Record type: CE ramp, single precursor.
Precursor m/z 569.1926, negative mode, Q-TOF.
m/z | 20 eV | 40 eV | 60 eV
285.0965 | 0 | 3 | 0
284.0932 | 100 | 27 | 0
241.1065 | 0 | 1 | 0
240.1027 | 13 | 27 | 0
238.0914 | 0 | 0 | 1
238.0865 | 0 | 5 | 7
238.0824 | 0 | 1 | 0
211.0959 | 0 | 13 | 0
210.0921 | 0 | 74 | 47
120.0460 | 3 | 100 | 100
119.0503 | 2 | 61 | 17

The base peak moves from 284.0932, C16H14NO4-, at the lowest energy to 120.0460, C7H6NO-, at the highest.
Adduct	[2M-H]-
Fragments	284.0932 C16H14NO4-; 240.1027 C15H14NO2-; 210.0921 C14H12NO-; 120.0460 C7H6NO-; 119.0503 C8H7O-
Formula	C16H15NO4
Smiles	O=C(O)c1cc(CNC(=O)c2ccccc2)ccc1OC
